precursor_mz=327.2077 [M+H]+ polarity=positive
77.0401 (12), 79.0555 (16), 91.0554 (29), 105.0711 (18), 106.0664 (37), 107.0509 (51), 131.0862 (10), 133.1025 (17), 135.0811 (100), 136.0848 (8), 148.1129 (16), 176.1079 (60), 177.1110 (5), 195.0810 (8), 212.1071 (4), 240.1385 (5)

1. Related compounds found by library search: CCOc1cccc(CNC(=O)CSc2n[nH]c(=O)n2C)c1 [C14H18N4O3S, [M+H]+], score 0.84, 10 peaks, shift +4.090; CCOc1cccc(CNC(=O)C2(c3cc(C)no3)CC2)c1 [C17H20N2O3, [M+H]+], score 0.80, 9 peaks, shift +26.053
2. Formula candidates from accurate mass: C18H31O3P (-2.0 ppm), C20H26N2O2 (+3.1 ppm), C25H26 (-9.3 ppm); 27 CHNOPSFCl formulas within 10 ppm
3. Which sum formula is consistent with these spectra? C20H26N2O2
4. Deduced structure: CCOc1cccc(CNCc2cccc(NC(=O)C(C)C)c2)c1
5. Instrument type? Bruker timsTOF Pro 2
6. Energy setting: 40 eV
7. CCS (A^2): 190.5
